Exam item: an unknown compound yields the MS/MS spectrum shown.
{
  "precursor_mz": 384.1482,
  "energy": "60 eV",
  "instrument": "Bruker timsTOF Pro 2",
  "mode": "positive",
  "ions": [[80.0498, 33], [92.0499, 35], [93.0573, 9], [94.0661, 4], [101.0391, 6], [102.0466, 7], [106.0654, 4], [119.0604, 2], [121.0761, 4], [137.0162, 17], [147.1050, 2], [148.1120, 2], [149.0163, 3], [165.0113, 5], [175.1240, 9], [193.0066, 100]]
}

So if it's [M+H]+, the molecule itself is 384.1482 - 1.0073 = 383.1409 Da.
formula_candidates=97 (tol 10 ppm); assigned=C21H22ClN3O2; error=+2.3 ppm; rdbe=12
Formulas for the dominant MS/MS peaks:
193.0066 C10H6ClO2+, loss of C11H17N3
137.0162 C8H6Cl+, loss of C13H17N3O2
102.0466 C8H6+, loss of C13H17ClN3O2
101.0391 C8H5+, loss of C13H18ClN3O2
93.0573 C6H7N+, loss of C15H16ClN2O2
92.0499 C6H6N+, loss of C15H17ClN2O2
80.0498 C5H6N+, loss of C16H17ClN2O2
Interpreted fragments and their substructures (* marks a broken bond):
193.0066 *C(=O)c1oc2ccc(Cl)cc2c1C
93.0573 *Cc1ccncc1
92.0499 *Cc1ccncc1
80.0498 *c1ccncc1
On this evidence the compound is 5-chloro-3-methyl-N-{1-[(pyridin-4-yl)methyl]piperidin-4-yl}-1-benzofuran-2-carboxamide (C21H22ClN3O2), SMILES Cc1c(C(=O)NC2CCN(Cc3ccncc3)CC2)oc2ccc(Cl)cc12.
